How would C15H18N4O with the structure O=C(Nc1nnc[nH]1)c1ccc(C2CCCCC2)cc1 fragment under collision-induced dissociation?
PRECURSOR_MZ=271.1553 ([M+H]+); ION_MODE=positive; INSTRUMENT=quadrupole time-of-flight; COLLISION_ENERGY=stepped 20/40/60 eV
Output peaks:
77.039: 5
79.054: 4
81.070: 3
91.055: 38
105.034: 7
105.070: 6
111.030: 4
115.055: 7
117.070: 11
129.070: 5
131.086: 5
159.118: 4
187.112: 100
253.145: 21
271.156: 95
